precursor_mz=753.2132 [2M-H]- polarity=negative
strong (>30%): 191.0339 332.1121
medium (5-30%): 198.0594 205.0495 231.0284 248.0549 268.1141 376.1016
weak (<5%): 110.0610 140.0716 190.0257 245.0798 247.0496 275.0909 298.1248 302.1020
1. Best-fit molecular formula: C19H20FNO4S
2. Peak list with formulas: 332.1121 C18H19FNO2S-; 302.1020 C17H17FNOS-; 248.0549 C13H11FNOS-; 231.0284 C13H8FOS-; 198.0594 C9H12NO2S-; 191.0339 C11H8FS-; 140.0716 C7H10NO2-; 110.0610 C6H8NO-
3. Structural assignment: Cc1sc(C(=O)N(CC(=O)O)C2CCOCC2)cc1-c1ccc(F)cc1
4. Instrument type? Bruker timsTOF Pro 2
5. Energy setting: 60 eV
6. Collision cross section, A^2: 263.0
